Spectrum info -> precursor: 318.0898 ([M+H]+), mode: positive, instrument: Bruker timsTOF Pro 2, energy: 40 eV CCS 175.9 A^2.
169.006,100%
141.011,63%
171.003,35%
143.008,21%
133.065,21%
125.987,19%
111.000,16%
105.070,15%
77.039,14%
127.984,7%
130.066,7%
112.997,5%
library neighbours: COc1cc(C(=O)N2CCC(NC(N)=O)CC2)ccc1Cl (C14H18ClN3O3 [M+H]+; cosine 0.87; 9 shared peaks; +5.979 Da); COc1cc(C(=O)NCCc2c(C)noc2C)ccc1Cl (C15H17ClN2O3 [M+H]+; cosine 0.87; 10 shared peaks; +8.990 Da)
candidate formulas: C9H18Cl2FN5O2 (+1.2 ppm), C17H16ClNO3 (+2.1 ppm), C9H14F3N3O6 (-3.0 ppm); 60 CHNOPSFCl formulas within 10 ppm
formula: C17H16ClNO3
fragments: 169.006 C8H6ClO2+, 141.011 C7H6ClO+, 133.065 C9H9O+, 125.987 C6H3ClO+, 111.000 C6H4Cl+
smiles: COc1cc(Cl)cc(C(=O)NCC2Cc3ccccc3O2)c1
name: 3-chloro-N-[(2,3-dihydro-1-benzofuran-2-yl)methyl]-5-methoxybenzamide
